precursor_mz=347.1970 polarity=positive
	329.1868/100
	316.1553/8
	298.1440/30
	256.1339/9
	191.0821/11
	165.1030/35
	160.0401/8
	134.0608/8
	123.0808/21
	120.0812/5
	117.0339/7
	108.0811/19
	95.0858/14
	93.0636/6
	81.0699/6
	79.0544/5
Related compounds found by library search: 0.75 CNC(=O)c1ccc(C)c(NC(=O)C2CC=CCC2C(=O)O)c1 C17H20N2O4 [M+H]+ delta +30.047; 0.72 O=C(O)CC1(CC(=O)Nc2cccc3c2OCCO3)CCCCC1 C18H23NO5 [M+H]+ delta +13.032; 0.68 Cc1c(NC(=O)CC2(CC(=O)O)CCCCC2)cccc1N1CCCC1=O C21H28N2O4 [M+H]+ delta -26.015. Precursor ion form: [M+H]+. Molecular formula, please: C19H26N2O4. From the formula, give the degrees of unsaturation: 8. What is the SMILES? CNC(=O)c1ccc(C)c(NC(=O)CC2(CC(=O)O)CCCCC2)c1. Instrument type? Bruker timsTOF Pro 2. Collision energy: 20/40/60 eV combined. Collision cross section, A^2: 186.2.
